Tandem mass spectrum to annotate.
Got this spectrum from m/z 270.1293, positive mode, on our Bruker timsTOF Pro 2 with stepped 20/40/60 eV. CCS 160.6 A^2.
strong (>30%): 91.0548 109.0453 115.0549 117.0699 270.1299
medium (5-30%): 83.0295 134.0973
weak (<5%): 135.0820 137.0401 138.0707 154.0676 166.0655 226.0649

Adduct [M+H-H2O]+ -> M = 270.1293 + 17.0033 = 287.1326 Da
Against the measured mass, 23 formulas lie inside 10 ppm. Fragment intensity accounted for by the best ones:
C17H18FNO2 +1.5 ppm, 100%
C14H19F2NO3 -2.5 ppm, 99%
C20H17NO +5.5 ppm, 80%
C10H15F2N7O +6.9 ppm, 99%
C12H21N3O3S +7.8 ppm, 99%
Most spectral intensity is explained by C17H18FNO2; it sits at +1.5 ppm with RDBE 9.
So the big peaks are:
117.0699 C9H9+, loss of C8H8FNO
109.0453 C7H6F+, loss of C10H11NO; fluorobenzyl
91.0548 C7H7+, loss of C10H10FNO; benzyl/tropylium
For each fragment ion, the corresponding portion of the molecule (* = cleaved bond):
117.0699 *CC(*)Cc1ccccc1
109.0453 *Cc1ccc(F)cc1
91.0548 *Cc1ccccc1
Result: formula C17H18FNO2, SMILES O=C(Cc1ccc(F)cc1)NCC(O)Cc1ccccc1
